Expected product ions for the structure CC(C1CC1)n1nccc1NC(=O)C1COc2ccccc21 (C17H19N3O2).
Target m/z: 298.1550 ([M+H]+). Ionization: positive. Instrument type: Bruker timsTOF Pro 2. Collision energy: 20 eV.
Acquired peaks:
LOW, ≤ 5 %: [94.0402 [C4H4N3+], 96.0563 [C4H6N3+], 152.1189 [C8H14N3+], 212.0822 [C12H10N3O+], 240.1024, 242.0926 [C13H12N3O2+]]
MID, 5–30 %: [69.0700 [C5H9+], 84.0558 [C3H6N3+], 119.0495 [C8H7O+], 159.0444]
HIGH, > 30 %: [230.0929 [C12H12N3O2+], 298.1550 [C17H20N3O2+]]
CCS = 168.8
